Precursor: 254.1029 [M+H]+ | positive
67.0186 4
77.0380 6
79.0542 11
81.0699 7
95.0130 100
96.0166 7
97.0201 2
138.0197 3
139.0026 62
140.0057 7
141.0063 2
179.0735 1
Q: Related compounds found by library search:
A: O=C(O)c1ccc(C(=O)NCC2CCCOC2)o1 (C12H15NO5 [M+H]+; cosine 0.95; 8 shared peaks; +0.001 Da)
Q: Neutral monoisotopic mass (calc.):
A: 253.0950
Q: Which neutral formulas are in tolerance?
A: C12H15NO5 (+2.4 ppm), C13H11N5O (-2.9 ppm), C10H17F2NO2S (+3.2 ppm); 11 CHNOPSFCl formulas within 10 ppm
Q: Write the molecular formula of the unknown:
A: C12H15NO5
Q: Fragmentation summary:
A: 139.0026 C6H3O4+; 95.0130 C5H3O2+; 81.0699 C6H9+; 79.0542 C6H7+; 67.0186 C4H3O+
Q: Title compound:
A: 5-{[1-(oxolan-2-yl)ethyl]carbamoyl}furan-2-carboxylic acid
Q: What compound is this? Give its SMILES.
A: CC(NC(=O)c1ccc(C(=O)O)o1)C1CCCO1
Q: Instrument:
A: Bruker timsTOF Pro 2
Q: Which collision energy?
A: 60 eV
Q: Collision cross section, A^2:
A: 155.6
